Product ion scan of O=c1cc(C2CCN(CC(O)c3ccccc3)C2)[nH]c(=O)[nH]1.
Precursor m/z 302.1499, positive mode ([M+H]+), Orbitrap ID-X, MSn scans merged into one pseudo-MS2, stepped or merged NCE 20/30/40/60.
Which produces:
| m/z | rel. int. | ion |
|---|---|---|
| 51.0229 | 12 | C4H3+ |
| 68.0494 | 11 | C4H6N+ |
| 79.0542 | 11 | C6H7+ |
| 91.0542 | 9 | C7H7+ |
| 94.0651 | 8 | C6H8N+ |
| 95.0491 | 20 | C6H7O+ |
| 103.0542 | 86 | C8H7+ |
| 105.0699 | 7 | C8H9+ |
| 110.0600 | 18 | C6H8NO+ |
| 121.0648 | 50 | C8H9O+ |
| 122.0600 | 11 |  |
| 130.0651 | 7 | C9H8N+ |
| 132.0808 | 7 | C9H10N+ |
| 153.0658 | 62 | C7H9N2O2+ |
| 165.0660 | 11 | C8H9N2O2+ |
| 182.0924 | 100 | C8H12N3O2+ |
| 284.1395 | 78 | C16H18N3O2+ |
| 302.1499 | 22 | C16H20N3O3+ |
